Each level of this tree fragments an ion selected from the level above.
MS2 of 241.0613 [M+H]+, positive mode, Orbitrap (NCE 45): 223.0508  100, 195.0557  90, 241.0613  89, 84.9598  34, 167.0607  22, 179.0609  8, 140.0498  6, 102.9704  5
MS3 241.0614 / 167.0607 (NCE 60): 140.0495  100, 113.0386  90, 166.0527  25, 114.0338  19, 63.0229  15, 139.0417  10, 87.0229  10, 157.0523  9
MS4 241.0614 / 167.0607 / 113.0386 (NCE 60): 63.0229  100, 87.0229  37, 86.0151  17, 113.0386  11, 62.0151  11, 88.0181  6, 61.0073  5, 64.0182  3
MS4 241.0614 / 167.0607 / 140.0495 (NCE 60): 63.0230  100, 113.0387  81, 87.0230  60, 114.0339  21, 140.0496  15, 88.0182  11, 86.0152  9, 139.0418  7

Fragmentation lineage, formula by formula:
C13H9N2O3+, minus C2H2O3 gives C11H7N2+, minus C2H2N2 gives C9H5+
C13H9N2O3+, minus C2H2O3 gives C11H7N2+, minus CHN gives C10H6N+
1. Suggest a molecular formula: C13H8N2O3
2. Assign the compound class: Phenanthrolines
3. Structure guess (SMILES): c1cc2cccnc2c2[nH]cc(C(=O)O)c(=O)c12
4. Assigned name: 1,4-DPCA
